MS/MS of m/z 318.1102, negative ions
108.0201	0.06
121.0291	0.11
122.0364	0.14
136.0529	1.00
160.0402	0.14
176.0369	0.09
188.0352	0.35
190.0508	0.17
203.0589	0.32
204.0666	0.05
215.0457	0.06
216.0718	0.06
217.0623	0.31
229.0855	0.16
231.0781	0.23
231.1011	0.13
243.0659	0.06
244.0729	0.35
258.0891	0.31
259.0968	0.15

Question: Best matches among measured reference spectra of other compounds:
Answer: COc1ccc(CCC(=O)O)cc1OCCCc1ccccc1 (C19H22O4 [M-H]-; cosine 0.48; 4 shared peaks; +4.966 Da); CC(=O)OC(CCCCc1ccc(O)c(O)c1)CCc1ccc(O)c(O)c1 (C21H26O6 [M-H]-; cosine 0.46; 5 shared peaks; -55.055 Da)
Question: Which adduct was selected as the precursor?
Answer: [M-H]-
Question: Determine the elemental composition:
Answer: C15H17N3O5
Question: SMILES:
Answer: c1(C)c(OC)cc(C(=O)Nc2cnn(CC(=O)O)c2)cc1OC
Question: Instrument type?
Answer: Bruker timsTOF Pro 2
Question: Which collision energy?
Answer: 40 eV
Question: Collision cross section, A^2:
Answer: 177.3
